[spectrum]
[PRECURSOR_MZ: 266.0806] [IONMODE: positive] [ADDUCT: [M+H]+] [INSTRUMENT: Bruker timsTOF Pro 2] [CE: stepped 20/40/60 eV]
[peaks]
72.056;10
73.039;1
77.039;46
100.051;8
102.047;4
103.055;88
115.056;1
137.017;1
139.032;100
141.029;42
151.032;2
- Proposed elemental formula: C11H12ClN5O
- Record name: N-[1-(3-chlorophenyl)ethyl]-2-(1H-1,2,3,4-tetrazol-1-yl)acetamide
- What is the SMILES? CC(NC(=O)Cn1cnnn1)c1cccc(Cl)c1
